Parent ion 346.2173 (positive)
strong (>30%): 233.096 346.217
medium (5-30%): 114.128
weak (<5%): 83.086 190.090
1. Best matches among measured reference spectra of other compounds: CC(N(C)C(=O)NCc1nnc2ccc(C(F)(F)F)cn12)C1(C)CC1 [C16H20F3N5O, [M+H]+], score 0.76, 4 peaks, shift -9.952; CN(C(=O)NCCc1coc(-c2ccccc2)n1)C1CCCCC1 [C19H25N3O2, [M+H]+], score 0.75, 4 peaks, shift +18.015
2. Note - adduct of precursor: [M+H]+
3. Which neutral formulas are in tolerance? C16H29ClFN5 (+1.4 ppm), C14H28FN7S (-3.1 ppm), C16H31F4NS (-3.8 ppm), C16H31N3O3S (+4.1 ppm), C13H27N7O4 (-7.0 ppm); 22 CHNOPSFCl formulas within 10 ppm
4. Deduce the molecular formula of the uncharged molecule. C16H31N3O3S
5. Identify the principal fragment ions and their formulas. 233.096 C9H17N2O3S+; 114.128 C7H16N+
6. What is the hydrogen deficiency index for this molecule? 3
7. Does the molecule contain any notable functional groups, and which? sulfone; tertiary amine; urea; piperidine
8. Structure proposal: CN(CC1CCCC1)C(=O)NC1CCN(CCS(C)(=O)=O)CC1
9. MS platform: Bruker timsTOF Pro 2
10. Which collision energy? 20 eV
